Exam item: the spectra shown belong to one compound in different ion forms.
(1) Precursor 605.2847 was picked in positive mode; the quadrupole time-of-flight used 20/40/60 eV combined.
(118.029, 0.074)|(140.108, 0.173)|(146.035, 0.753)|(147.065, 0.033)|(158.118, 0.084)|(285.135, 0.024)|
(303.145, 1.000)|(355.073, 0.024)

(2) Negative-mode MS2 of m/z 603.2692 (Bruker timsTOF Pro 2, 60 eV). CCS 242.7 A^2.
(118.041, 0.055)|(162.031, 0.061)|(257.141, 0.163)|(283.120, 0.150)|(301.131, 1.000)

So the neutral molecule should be 302.1387 from 605.2847 as [2M+H]+; 302.1382 from 603.2692 as [2M-H]-.
- Based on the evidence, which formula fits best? C15H18N4O3
- Major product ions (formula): from the [2M+H]+ precursor, 303.145 C15H19N4O3+, 158.118 C8H16NO2+, 146.035 C7H4N3O+, 140.108 C8H14NO+
- Deduced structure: O=C(O)CCC1CCCCN1C(=O)c1ccc2[nH]nnc2c1
